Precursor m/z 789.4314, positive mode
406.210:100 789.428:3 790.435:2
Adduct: [2M+Na]+
Neutral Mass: 383.2209
Formula: C22H29N3O3
Instrument: Bruker timsTOF Pro 2
Collision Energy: 20 eV
Ccs: 278.7
